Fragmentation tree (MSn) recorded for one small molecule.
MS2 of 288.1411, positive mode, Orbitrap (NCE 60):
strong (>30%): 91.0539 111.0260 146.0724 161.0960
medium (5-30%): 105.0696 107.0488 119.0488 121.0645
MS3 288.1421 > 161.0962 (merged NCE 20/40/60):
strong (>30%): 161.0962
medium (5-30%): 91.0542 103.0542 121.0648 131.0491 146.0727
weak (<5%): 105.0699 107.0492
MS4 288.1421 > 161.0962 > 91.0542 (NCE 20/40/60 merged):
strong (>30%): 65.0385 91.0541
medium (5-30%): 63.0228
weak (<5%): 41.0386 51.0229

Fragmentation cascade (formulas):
C17H22NOS+ -(C6H9NS)-> C11H13O+ -(C4H6O)-> C7H7+
{"adduct": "[M+H]+", "formula": "C17H21NOS", "class": "Tetralins", "smiles": "COc1cccc2c1CCC(NCCc1cccs1)C2"}
